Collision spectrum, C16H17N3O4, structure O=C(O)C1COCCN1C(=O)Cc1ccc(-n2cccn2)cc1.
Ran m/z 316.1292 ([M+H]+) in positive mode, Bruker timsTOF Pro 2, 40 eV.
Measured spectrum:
strong (>30%): 157.077
medium (5-30%): 86.061 130.066 185.071 203.082
weak (<5%): 128.062 132.066
CCS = 178.5
